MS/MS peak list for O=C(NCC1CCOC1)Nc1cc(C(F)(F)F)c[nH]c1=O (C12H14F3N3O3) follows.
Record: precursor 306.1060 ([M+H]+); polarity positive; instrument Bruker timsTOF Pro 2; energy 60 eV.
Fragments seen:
mz,intensity,formula
102.015,2,
114.015,11,C5H2F2N+
129.026,2,C5H3F2N2+
141.027,100,
149.033,7,C5H4F3N2+
159.017,8,C6H2F3N2+
161.033,12,C6H4F3N2+
179.044,15,C6H6F3N2O+
205.023,3,C7H4F3N2O2+
